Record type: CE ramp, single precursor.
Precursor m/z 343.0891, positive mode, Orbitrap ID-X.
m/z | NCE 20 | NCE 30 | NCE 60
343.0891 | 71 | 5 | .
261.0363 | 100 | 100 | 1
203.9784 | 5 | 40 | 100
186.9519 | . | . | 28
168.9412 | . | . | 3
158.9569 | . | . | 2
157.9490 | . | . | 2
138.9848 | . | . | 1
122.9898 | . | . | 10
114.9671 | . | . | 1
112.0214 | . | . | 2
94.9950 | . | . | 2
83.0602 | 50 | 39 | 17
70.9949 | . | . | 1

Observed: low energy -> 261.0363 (C9H13N2O3S2+) base peak; high energy -> 203.9784 (C6H6NO3S2+) base peak.
Ionization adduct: [M+H]+. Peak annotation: 261.0363 C9H13N2O3S2+, 203.9784 C6H6NO3S2+, 186.9519 C6H3O3S2+, 83.0602 C4H7N2+. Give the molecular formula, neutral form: C13H18N4O3S2. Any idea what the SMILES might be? Cc1cc(S(N)(=O)=O)sc1C(=O)NCCCn1ccnc1C.
